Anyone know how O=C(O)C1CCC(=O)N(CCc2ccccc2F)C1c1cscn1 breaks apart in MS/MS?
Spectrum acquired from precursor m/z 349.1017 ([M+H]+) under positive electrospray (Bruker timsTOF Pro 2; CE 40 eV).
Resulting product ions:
"m/z","Int.","label"
"235.0701","151","C12H12FN2S+"
"210.0232","95","C9H8NO3S+"
"192.0122","875",""
"182.0278","187",""
"168.0120","68",""
"166.0329","87",""
"164.0171","248",""
"138.0379","199",""
"138.0012","129","C6H4NOS+"
"136.0218","195","C7H6NS+"
"124.0219","175","C6H6NS+"
"123.0609","999","C8H8F+"
"109.0109","64","C6H5S+"
"104.0539","58",""
"103.0546","335","C8H7+"
"77.0386","61","C6H5+"
